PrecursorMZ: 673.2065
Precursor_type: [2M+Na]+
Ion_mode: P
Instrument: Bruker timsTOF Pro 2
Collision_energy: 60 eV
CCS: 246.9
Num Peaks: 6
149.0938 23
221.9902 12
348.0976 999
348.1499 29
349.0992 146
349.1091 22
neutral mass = 325.1081
formula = C16H20ClNO4
rdbe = 7
smiles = COCCC1(NC(=O)c2cc(Cl)c3c(c2)OCO3)CCCC1
